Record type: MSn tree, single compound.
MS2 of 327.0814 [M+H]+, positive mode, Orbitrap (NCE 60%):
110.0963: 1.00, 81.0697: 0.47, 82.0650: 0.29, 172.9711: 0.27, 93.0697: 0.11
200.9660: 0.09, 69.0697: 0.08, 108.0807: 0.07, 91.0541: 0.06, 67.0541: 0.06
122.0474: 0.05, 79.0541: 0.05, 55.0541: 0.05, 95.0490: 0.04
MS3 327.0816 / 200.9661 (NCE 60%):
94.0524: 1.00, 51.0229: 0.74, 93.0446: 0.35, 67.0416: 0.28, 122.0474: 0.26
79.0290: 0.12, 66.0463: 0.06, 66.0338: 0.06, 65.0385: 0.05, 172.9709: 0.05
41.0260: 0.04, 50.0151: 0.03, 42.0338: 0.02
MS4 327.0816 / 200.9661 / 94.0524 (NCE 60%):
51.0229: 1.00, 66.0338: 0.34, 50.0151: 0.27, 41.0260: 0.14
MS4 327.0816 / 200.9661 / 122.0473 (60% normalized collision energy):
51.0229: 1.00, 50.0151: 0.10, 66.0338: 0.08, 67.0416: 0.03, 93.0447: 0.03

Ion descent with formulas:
C13H20BrN4O+, minus C7H14N2 gives C6H6BrN2O+, minus CBrO gives C5H6N2+
C13H20BrN4O+, minus C7H14N2 gives C6H6BrN2O+, minus Br gives C6H6N2O+
FORMULA: C13H19BrN4O
SMILES: Cn1ncc(Br)c1CC(=O)NC12CCCC1NCC2
